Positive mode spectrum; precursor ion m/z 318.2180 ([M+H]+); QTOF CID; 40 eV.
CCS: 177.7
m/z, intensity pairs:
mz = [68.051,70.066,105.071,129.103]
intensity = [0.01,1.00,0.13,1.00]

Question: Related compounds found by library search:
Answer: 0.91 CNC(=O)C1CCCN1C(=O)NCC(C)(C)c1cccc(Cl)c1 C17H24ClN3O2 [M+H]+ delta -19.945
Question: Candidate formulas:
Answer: C18H27N3O2 (+1.2 ppm), C17H32ClNO2 (-4.5 ppm), C11H24FN9O (+6.1 ppm), C16H26F3N3 (+9.0 ppm); 12 CHNOPSFCl formulas within 10 ppm
Question: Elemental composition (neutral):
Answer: C18H27N3O2
Question: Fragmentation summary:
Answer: 129.103 C6H13N2O+; 105.071 C8H9+; 70.066 C4H8N+
Question: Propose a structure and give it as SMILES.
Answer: CCC(Cc1ccc(C)cc1)NC(=O)N1CCCC1C(=O)NC
